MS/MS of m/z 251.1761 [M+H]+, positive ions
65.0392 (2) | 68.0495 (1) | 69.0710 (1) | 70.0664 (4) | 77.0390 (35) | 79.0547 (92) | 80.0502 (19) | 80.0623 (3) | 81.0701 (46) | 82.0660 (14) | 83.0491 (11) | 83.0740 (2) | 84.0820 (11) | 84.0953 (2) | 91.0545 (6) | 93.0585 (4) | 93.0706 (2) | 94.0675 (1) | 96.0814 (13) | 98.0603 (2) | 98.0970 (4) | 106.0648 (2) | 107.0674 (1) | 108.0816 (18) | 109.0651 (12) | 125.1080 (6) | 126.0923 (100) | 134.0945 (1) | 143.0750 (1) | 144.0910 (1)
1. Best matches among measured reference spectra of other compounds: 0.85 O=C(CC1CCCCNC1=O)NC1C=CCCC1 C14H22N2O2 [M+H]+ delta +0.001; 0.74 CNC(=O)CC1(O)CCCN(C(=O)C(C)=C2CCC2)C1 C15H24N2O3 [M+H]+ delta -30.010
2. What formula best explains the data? C14H22N2O2
3. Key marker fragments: 84.0820 = tetrahydropyridinium (piperidine type)
4. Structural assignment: C(N)(=O)CC1CCCN(C(=O)C2CC2C2CC2)C1
5. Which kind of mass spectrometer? Bruker timsTOF Pro 2
6. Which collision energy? 60 eV
7. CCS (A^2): 159.0
